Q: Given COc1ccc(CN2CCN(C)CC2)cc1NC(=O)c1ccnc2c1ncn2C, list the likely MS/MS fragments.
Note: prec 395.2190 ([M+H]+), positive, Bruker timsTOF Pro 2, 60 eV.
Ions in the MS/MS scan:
strong (>30%): 263.094
medium (5-30%): 77.039 105.034 132.056 146.072 147.079 295.119
weak (<5%): 105.046 148.087 159.067 235.098
Collision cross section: 199.2
